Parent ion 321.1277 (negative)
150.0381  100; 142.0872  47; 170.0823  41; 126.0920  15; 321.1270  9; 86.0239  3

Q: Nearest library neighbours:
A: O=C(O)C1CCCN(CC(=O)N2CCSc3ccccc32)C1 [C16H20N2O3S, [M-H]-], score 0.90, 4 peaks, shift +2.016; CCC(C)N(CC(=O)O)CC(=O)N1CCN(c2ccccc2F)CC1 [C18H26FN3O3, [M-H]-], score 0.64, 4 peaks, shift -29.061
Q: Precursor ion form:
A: [M-H]-
Q: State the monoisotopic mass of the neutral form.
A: 322.1351
Q: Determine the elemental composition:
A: C16H22N2O3S
Q: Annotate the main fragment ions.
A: 170.0823 C8H12NO3-, 150.0381 C8H8NS-, 142.0872 C7H12NO2-, 126.0920 C7H12NO-, 86.0239 C3H4NO2-
Q: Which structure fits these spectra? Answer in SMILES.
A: CCC(C)N(CC(=O)O)CC(=O)N1CCSc2ccccc21
Q: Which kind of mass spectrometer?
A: Bruker timsTOF Pro 2
Q: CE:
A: 20 eV
Q: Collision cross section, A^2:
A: 188.6
